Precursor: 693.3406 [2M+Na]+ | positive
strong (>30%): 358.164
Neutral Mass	335.1746
Formula	C19H21N5O
Fragments	358.164 C19H21N5NaO+
Instrument	Bruker timsTOF Pro 2
Collision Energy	20 eV
Ccs	259.5
